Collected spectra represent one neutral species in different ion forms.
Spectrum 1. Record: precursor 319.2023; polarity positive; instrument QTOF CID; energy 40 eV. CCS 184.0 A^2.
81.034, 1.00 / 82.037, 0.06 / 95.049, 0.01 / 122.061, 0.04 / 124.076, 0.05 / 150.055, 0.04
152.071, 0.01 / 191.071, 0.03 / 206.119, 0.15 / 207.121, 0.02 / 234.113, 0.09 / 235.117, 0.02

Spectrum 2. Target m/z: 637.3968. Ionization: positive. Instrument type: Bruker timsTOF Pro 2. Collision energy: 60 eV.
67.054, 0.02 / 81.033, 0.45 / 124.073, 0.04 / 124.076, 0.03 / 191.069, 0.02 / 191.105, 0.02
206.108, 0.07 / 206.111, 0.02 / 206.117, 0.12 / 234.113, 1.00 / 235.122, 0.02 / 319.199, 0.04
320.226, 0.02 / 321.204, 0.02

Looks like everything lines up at 318.1950 from 319.2023 as [M+H]+; 318.1948 from 637.3968 as [2M+H]+ neutral.
1. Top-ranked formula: C18H26N2O3
2. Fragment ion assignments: from the [2M+H]+ precursor, 234.113 C13H16NO3+, 206.117 C12H16NO2+, 124.076 C7H10NO+, 81.033 C5H5O+
3. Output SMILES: O=C(c1ccc(CN2CCCCC2)o1)N1CCOC2CCCC21
